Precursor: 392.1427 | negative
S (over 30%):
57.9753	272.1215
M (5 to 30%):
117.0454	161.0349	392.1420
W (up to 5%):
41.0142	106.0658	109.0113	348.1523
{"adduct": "[M-H]-", "formula": "C22H23N3O2S", "fragments": "348.1523 C21H22N3S-, 272.1215 C15H18N3S-, 117.0454 C7H5N2-, 57.9753 CNS-, 41.0142 CHN2-", "smiles": "Cc1cccc(NC2=NC(=S)N(c3cccc(C(=O)O)c3)C23CCCCC3)c1", "instrument": "Orbitrap ID-X, MSn scans merged into one pseudo-MS2", "collision_energy": "stepped or merged NCE 20/40/45/60"}
